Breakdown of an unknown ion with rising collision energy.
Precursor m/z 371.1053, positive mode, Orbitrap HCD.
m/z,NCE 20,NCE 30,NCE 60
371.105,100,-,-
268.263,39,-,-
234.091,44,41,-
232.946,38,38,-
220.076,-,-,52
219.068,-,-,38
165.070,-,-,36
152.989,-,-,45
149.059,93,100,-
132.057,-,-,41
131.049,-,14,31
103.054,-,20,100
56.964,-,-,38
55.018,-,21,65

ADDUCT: [M+H]+
FORMULA: C19H18N2O4S
SMILES: CCC(=O)NS(=O)(=O)c1ccc(-c2c(-c3ccccc3)noc2C)cc1
NAME: Parecoxib
